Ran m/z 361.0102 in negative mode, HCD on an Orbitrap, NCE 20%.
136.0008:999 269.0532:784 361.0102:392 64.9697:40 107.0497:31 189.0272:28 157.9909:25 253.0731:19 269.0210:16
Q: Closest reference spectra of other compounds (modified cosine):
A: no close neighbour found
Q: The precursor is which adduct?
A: [M-H]-
Q: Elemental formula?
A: C13H9F3N2O5S
Q: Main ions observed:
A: 136.0008 C4HF3NO-, 64.9697 HO2S-
Q: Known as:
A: N-[(FURAN-2-YL)METHYL]-5-[5-(TRIFLUOROMETHYL)-1,2-OXAZOL-3-YL]FURAN-2-SULFONAMIDE
Q: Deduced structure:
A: O=S(=O)(NCc1ccco1)c1ccc(-c2cc(C(F)(F)F)on2)o1
